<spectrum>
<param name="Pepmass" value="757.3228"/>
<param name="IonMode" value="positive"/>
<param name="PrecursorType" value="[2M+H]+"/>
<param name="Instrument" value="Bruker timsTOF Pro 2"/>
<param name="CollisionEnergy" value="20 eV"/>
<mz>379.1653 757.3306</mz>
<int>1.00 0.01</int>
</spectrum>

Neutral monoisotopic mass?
378.1580
Neutral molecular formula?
C22H22N2O4
Identify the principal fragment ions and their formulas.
379.1653 C22H23N2O4+
